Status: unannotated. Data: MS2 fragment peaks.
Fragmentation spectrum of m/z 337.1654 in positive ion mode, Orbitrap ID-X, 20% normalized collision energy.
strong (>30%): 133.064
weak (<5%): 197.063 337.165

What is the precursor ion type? [M+H]+
Chemical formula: C19H20N4O2
SMILES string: Cc1ccc(C)c(C(=O)N2CCN(c3nc4cccnc4o3)CC2)c1
What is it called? 1-(2,5-DIMETHYLBENZOYL)-4-{[1,3]OXAZOLO[5,4-B]PYRIDIN-2-YL}PIPERAZINE
